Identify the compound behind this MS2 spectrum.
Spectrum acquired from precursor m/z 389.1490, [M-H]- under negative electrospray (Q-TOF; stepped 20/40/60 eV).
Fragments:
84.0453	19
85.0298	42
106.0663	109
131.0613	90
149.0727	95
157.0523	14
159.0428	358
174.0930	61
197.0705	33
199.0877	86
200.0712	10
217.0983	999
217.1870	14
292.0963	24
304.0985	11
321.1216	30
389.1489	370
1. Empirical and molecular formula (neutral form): C21H21F3N2O2
2. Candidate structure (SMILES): FC(F)(F)c1ccc(CCNC(=O)c2ccccc2N(C)C(=O)C2CC2)cc1
